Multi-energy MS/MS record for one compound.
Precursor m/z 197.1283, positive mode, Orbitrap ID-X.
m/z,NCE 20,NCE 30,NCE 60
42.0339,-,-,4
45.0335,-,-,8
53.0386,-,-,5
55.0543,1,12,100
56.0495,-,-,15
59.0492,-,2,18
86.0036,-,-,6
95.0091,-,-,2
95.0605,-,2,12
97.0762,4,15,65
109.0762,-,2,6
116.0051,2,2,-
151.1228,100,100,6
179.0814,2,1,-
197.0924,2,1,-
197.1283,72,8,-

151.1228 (C9H15N2+) dominates at low energy and 55.0543 (C4H7+) at high energy.
ADDUCT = [M+H]+
FRAGMENTS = 151.1228 C9H15N2+; 97.0762 C5H9N2+; 95.0605 C5H7N2+; 59.0492 C3H7O+; 55.0543 C4H7+
FORMULA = C10H16N2O2
SMILES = Cc1cc(C)n(C(C(=O)O)C(C)C)n1
